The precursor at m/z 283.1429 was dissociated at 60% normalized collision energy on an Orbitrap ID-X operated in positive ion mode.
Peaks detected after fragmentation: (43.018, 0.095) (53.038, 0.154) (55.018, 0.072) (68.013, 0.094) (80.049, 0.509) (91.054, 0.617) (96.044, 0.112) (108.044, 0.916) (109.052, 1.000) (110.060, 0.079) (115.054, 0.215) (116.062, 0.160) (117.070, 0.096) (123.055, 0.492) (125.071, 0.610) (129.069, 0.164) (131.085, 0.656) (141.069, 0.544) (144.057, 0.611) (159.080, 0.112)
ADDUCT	[M+H]+
CANDIDATE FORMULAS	C10H15FN8O (+1.2 ppm), C10H23FN4S2 (+2.9 ppm), C17H18N2O2 (-4.3 ppm); 12 CHNOPSFCl formulas within 5 ppm
FORMULA	C17H18N2O2
FRAGMENTS	144.057 C10H8O+; 131.085 C10H11+; 109.052 C6H7NO+; 108.044 C6H6NO+; 91.054 C7H7+
SMILES	CC1(c2ccccc2)CC1C(=O)NCc1cncc(O)c1
